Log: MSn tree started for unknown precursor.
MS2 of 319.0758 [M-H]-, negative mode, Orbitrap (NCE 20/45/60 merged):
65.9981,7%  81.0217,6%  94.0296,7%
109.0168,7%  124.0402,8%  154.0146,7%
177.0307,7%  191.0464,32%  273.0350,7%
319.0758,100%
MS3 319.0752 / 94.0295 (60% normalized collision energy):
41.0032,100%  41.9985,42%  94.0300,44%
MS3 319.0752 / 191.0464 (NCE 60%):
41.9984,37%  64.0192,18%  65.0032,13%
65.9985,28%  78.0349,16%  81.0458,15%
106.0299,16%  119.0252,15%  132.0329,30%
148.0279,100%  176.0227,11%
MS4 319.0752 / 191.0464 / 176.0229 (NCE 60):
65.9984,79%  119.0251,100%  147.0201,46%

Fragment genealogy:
C15H15N2O4S-, minus C10H11NO3S gives C5H4NO-
C15H15N2O4S-, minus C6H8OS gives C9H7N2O3-, minus CH3 gives C8H4N2O3-
Molecular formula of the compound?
C15H16N2O4S
Tentative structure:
COc1cc(=O)[nH]cc1C(=O)N1CCOC(c2ccsc2)C1
